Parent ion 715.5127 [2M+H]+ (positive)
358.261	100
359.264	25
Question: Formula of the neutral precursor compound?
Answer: C20H31N5O
Question: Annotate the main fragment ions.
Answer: 358.261 C20H32N5O+
Question: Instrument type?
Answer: Bruker timsTOF Pro 2
Question: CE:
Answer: 20 eV
Question: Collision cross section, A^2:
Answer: 267.7
